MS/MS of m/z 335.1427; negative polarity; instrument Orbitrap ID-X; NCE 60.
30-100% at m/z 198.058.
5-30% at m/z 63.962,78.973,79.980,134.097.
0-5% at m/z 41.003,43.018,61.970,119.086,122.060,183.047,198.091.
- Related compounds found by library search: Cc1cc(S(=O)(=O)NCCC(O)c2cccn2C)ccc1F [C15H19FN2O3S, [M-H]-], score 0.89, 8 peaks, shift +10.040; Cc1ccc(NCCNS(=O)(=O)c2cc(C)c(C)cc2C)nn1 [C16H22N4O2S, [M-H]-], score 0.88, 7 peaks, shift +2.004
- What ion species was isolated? [M-H]-
- Uncharged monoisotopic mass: 336.1508
- Formula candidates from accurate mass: C17H24N2O3S (-2.3 ppm), C11H23F3N2O6 (-2.5 ppm), C17H21FN2O4 (+4.3 ppm); 26 CHNOPSFCl formulas within 5 ppm
- What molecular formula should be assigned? C17H24N2O3S
- Structure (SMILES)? Cc1cc(C)c(S(=O)(=O)NCCC(O)c2cccn2C)cc1C
